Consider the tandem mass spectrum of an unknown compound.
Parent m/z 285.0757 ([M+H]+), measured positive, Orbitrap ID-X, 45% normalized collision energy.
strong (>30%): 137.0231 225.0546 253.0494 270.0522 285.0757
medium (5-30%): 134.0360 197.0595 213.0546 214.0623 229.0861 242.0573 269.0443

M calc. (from [M+H]+): 285.0757 - 1.0073 = 284.0684 Da
Against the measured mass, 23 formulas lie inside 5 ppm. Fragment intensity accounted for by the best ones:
C16H12O5 -0.2 ppm, 100%
C7H14FN4O5P -0.6 ppm, 89%
C14H14F2O2S +0.6 ppm, 96%
C8H14ClFN4O4 -1.2 ppm, 82%
C16H12O5 (-0.2 ppm, RDBE 11) gives the best fit to the product ions.
Observed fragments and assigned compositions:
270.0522 C15H10O5+, loss of a methyl radical (CH3)
269.0443 C15H9O5+, loss of CH4
253.0494 C15H9O4+, loss of methanol (CH4O)
225.0546 C14H9O3+, loss of C2H4O2
134.0360 C8H6O2+, loss of C8H7O3
Annotated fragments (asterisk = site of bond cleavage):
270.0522 *Oc1cc(-c2coc3cc(O)ccc3c2=O)ccc1O
269.0443 *Oc1cc(-c2coc3cc(O)ccc3c2=O)ccc1O
253.0494 *c1cc(-c2coc3cc(O)ccc3c2=O)ccc1O
Which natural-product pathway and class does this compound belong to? Shikimates and Phenylpropanoids > Isoflavonoids
The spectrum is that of 3'-Methoxydaidzein, C16H12O5, SMILES COc1cc(-c2coc3cc(O)ccc3c2=O)ccc1O.
